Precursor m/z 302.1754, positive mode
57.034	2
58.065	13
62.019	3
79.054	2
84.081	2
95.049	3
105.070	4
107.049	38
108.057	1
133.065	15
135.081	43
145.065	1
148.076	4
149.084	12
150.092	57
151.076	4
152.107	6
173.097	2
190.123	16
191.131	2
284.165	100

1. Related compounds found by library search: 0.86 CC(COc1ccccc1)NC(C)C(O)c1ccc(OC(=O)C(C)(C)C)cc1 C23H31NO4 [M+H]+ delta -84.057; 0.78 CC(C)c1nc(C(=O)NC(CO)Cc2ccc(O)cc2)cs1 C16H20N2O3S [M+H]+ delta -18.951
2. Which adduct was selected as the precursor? [M+H]+
3. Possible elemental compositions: C18H23NO3 (+1.1 ppm), C16H25F2NS (+1.8 ppm), C13H24ClN5O (+3.9 ppm), C12H24N5O2P (+4.5 ppm); 11 CHNOPSFCl formulas within 5 ppm
4. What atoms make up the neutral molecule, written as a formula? C18H23NO3
5. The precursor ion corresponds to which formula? C18H24NO3+
6. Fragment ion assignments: 284.165 C18H22NO2+; 150.092 C9H12NO+; 135.081 C9H11O+
7. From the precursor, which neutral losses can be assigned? H2O (water) to 284.165
8. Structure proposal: C(C)(NC(C)COc1ccccc1)C(O)c1ccc(O)cc1
9. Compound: isoxsuprine
10. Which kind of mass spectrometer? Orbitrap ID-X
11. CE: NCE 30%
